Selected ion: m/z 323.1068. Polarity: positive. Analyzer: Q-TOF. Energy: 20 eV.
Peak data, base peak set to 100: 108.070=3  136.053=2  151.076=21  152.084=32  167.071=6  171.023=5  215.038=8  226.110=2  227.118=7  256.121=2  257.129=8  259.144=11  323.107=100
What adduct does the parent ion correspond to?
[M+H]+
What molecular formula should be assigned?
C15H18N2O4S
Resolved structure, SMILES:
COc1cc(C)c(S(=O)(=O)Nc2ccc(C)cn2)cc1OC
